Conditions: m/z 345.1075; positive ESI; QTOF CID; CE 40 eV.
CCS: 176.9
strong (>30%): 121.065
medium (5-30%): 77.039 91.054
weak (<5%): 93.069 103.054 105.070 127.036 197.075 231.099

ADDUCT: [M+NH4]+
FORMULA: C15H15F2NO3S
SMILES: Cc1cc(F)c(S(=O)(=O)NCc2cccc(CO)c2)cc1F
